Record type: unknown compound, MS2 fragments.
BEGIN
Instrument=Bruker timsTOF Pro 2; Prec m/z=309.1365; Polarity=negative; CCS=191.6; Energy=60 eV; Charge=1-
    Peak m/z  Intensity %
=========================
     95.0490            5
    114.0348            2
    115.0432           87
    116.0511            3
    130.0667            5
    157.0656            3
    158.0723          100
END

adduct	[M-H]-
neutral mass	310.1430
formula	C17H18N4O2
smiles	CCc1ccc(C(=O)NCCc2nc(-c3ccccc3)n[nH]2)o1
